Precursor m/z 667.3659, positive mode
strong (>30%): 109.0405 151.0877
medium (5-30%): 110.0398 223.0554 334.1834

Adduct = [2M+H]+
Formula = C16H23N5O3
Precursor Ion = C32H47N10O6+
Fragments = 151.0877 C8H11N2O+, 109.0405 C5H5N2O+
Groups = amide, morpholine, pyrazole
Smiles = Cc1noc(C2C(C)OCCN2C(=O)c2cnn(C(C)C)c2C)n1
Instrument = Bruker timsTOF Pro 2
Collision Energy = 60 eV
Ccs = 253.0
